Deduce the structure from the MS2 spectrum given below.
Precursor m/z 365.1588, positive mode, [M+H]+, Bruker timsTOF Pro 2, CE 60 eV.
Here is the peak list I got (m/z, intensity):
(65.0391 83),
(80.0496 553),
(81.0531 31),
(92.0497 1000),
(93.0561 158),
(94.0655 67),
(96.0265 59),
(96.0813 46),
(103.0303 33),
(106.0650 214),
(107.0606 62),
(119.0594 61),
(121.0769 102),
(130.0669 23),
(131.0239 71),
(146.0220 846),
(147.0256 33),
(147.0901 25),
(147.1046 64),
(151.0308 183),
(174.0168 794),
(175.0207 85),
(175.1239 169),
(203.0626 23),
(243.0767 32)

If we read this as [M+H]+, the neutral should be 365.1588 - 1.0073 = 364.1515 Da.
Elemental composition C18H19F3N4O (+1.2 ppm, RDBE 10), picked from 82 formulas within 10 ppm.
Can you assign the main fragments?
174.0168 C7H3F3NO+, loss of C11H17N3
151.0308 C7H4FN2O+, loss of C11H16F2N2
146.0220 C6H3F3N+, loss of C12H17N3O
106.0650 C7H8N+, loss of C11H12F3N3O
92.0497 C6H6N+, loss of C12H14F3N3O
80.0496 C5H6N+, loss of C13H14F3N3O
65.0391 C5H5+, loss of C13H15F3N4O
Rough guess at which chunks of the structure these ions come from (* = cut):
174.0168 *C(=O)c1cccnc1C(F)(F)F
146.0220 *c1cccnc1C(F)(F)F
92.0497 *Cc1ccncc1
80.0496 *c1ccncc1
The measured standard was N-{1-[(pyridin-4-yl)methyl]piperidin-4-yl}-2-(trifluoromethyl)pyridine-3-carboxamide (C18H19F3N4O), SMILES O=C(NC1CCN(Cc2ccncc2)CC1)c1cccnc1C(F)(F)F.
